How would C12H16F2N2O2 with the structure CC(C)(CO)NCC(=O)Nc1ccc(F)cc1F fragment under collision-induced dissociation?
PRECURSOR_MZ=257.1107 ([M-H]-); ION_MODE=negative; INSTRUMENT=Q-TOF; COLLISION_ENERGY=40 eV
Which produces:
88.0199 19
91.0199 5
108.0208 4
108.0261 28
116.0153 8
128.0320 100 C6H4F2N-
136.0207 17 C7H3FNO-
CCS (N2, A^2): 156.6
